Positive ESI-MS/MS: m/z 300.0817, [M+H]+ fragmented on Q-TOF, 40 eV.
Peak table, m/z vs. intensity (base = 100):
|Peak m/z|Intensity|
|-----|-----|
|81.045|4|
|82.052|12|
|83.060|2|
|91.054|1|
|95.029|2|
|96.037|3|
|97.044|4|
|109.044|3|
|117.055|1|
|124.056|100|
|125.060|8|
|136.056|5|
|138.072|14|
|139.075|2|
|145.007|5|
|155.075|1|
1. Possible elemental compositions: C12H14FN3O3S (+1.4 ppm), C23H9N (+3.1 ppm), C17H11F2NO2 (-4.6 ppm), C12H17N3O2S2 (-6.0 ppm); 47 CHNOPSFCl formulas within 10 ppm
2. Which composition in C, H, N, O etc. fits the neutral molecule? C12H14FN3O3S
3. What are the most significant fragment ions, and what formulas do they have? 145.007 C4H5N2O2S+, 138.072 C8H9FN+, 136.056 C8H7FN+, 124.056 C7H7FN+, 97.044 C6H6F+, 96.037 C6H5F+, 82.052 C4H6N2+, 81.045 C4H5N2+
4. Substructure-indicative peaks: 109.044 = fluorobenzyl
5. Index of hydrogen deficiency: 7
6. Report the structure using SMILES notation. Cn1cc(S(=O)(=O)N(CCO)c2cccc(F)c2)cn1
